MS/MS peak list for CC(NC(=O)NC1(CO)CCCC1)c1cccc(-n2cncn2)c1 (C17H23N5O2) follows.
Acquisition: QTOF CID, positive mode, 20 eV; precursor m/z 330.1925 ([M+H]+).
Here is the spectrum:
| m/z | rel. int. | ion |
|---|---|---|
| 81.070 | 5 | C6H9+ |
| 116.107 | 89 | C6H14NO+ |
| 159.113 | 2 | C7H15N2O2+ |
| 172.087 | 100 | C10H10N3+ |
| 189.113 | 18 | C10H13N4+ |
| 215.093 | 39 | C11H11N4O+ |
| 232.121 | 2 | C11H14N5O+ |
| 330.193 | 7 | C17H24N5O2+ |
CCS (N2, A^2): 175.4
